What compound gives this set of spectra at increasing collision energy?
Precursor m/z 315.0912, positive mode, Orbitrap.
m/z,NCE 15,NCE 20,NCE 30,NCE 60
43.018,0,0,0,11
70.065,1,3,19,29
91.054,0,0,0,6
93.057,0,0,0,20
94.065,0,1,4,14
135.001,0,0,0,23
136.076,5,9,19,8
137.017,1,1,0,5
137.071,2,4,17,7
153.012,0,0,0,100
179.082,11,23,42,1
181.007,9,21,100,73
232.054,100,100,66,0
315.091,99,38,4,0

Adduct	[M+H]+
Formula	C15H14N4O2S
Smiles	Cc1cc(C2CCCN2C(=O)c2nc3cccnc3s2)no1
